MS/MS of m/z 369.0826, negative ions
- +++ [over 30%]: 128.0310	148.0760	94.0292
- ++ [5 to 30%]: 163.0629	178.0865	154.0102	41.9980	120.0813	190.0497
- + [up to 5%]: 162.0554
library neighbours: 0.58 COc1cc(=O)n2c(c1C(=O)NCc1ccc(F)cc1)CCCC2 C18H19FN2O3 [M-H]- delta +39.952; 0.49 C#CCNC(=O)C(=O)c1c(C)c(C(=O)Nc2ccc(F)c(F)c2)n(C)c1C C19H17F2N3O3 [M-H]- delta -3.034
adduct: [M+Cl]-
candidate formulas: C17H16F2N2O3 (+0.9 ppm), C15H18F4N2S (+1.5 ppm), C21H19O2P (+2.8 ppm); 38 CHNOPSFCl formulas within 5 ppm
formula: C17H16F2N2O3
smiles: COc1cc(=O)n2c(c1C(=O)Nc1cc(F)cc(F)c1)CCCC2
instrument: Orbitrap ID-X
collision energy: 60% (normalized)
